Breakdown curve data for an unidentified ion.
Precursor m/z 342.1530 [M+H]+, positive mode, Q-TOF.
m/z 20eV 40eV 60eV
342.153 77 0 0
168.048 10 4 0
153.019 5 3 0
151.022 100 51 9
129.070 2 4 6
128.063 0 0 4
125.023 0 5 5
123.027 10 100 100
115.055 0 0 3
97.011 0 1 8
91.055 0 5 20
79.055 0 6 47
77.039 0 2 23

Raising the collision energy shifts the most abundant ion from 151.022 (C8H7OS+) to 123.027 (C7H7S+).
{"fragments": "151.022 C8H7OS+; 123.027 C7H7S+; 91.055 C7H7+; 79.055 C6H7+; 77.039 C6H5+", "formula": "C20H23NO2S", "smiles": "c1ccc(C2(CNC(=O)c3sccc3C3CC3)CCOCC2)cc1"}
